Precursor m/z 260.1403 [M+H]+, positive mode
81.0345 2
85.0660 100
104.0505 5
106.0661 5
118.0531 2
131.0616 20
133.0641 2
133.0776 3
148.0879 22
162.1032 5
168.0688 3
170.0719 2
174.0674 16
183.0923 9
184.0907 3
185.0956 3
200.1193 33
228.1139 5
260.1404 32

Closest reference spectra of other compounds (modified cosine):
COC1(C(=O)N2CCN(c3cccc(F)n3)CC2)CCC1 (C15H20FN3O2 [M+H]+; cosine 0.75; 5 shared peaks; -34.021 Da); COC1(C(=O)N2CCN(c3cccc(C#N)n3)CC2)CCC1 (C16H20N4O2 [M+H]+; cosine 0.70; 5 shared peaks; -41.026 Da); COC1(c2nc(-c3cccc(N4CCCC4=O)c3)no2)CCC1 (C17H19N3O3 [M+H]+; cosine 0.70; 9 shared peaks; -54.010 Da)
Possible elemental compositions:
C12H22NO3P (-2.7 ppm), C14H17N3O2 (+3.7 ppm), C8H19F2N3O4 (-5.2 ppm), C11H21N3O2S (-9.4 ppm); 13 CHNOPSFCl formulas within 10 ppm
Neutral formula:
C14H17N3O2
For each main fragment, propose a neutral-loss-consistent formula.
228.1139 C13H14N3O+, 200.1193 C12H14N3+, 174.0674 C9H8N3O+, 162.1032 C9H12N3+, 148.0879 C8H10N3+, 106.0661 C7H8N+, 104.0505 C7H6N+, 85.0660 C5H9O+
Losses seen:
CH4O (methanol) to 228.1139
Propose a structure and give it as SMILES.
CCc1cccnc1-c1noc(C(OC)C2CC2)n1
Proposed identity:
2-{5-[cyclopropyl(methoxy)methyl]-1,2,4-oxadiazol-3-yl}-3-ethylpyridine
Instrument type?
Bruker timsTOF Pro 2
Energy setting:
20/40/60 eV combined
Collision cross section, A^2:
162.8
